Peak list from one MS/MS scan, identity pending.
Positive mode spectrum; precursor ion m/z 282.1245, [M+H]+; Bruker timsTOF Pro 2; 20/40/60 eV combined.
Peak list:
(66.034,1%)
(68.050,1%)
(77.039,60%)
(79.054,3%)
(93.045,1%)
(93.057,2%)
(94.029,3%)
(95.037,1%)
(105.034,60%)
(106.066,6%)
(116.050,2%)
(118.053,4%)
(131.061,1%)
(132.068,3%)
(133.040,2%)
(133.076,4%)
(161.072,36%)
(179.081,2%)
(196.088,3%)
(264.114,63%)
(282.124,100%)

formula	C16H15N3O2
smiles	O=C(Nc1ccc(NC(=O)C2CC2)cn1)c1ccccc1
